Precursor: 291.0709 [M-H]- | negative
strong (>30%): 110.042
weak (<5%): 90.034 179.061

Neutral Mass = 292.0779
Candidate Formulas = C12H17FO5S (+0.4 ppm), C15H14ClFN2O (+1.1 ppm), C9H16ClF3N2O3 (-6.8 ppm), C10H20ClF2O3P (-8.5 ppm), C8H19ClFN2O4P (+9.2 ppm); 46 CHNOPSFCl formulas within 10 ppm
Formula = C15H14ClFN2O
Precursor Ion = C15H13ClFN2O-
Rdbe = 9
Smiles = c1cc(F)ccc1NC(=O)CNCc1ccccc1Cl
Instrument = Bruker timsTOF Pro 2
Collision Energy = 40 eV
Ccs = 169.4
